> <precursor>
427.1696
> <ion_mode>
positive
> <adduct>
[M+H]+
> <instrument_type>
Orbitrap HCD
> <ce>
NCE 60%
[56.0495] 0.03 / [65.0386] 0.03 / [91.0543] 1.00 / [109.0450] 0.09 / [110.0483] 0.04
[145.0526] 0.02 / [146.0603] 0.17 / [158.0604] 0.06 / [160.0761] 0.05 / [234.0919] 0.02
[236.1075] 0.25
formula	C23H26N2O4S
smiles	CSCCC(NC(=O)CCn1ccc2ccc(OCc3ccccc3)cc21)C(=O)O
